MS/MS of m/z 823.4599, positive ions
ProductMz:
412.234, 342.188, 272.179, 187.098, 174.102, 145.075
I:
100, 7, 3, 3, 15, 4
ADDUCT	[2M+H]+
NEUTRAL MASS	411.2270
FORMULA	C22H29N5O3
PRECURSOR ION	C44H59N10O6+
GROUPS	tertiary amine; pyridine; piperidine; imidazole
SMILES	CCOC1(c2nc(C3CCCO3)no2)CCN(Cc2cn3cc(C)ccc3n2)CC1
INSTRUMENT	Bruker timsTOF Pro 2
COLLISION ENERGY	20/40/60 eV combined
CCS	283.6
